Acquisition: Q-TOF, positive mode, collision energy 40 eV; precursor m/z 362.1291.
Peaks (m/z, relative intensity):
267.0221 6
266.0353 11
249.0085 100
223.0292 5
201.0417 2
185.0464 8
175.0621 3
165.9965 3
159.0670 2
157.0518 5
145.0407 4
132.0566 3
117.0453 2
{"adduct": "[M+H]+", "formula": "C16H19N5O3S", "smiles": "CC1CCC(NC(=O)c2nc3n(n2)-c2ccccc2S(=O)(=O)N3)CC1"}
